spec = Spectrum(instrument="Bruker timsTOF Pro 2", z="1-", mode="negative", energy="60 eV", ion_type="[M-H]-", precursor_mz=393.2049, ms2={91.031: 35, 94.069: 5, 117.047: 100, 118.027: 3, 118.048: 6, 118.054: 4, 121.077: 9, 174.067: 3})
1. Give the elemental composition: C21H26N6O2
2. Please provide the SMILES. Cn1cc(C2C(CNC(=O)c3ccn4cncc4c3)CC(=O)N2C(C)(C)C)cn1
